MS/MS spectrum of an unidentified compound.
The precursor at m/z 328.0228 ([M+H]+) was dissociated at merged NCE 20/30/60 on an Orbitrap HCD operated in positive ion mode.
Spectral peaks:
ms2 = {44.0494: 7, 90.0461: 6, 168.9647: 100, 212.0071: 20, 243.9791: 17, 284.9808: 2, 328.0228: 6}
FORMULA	C11H14BrN5S
SMILES	Cn1nnnc1SCCNCc1ccc(Br)cc1
